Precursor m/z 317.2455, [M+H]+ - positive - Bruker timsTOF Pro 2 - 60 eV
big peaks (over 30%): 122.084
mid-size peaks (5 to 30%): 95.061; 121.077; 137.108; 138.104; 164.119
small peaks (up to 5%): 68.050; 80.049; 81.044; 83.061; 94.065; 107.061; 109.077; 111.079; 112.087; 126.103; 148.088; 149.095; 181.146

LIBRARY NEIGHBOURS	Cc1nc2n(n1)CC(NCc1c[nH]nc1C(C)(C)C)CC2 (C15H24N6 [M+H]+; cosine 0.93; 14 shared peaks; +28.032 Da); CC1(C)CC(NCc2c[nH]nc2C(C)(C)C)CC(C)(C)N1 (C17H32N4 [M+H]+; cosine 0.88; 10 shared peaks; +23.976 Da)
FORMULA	C17H28N6
FRAGMENTS	138.104 C7H12N3+, 137.108 C8H13N2+, 122.084 C7H10N2+, 121.077 C7H9N2+, 95.061 C5H7N2+
RDBE	7
GROUPS	secondary amine, pyrazole
SMILES	CC(C)c1nc2n(n1)CC(NCc1c[nH]nc1C(C)(C)C)CC2
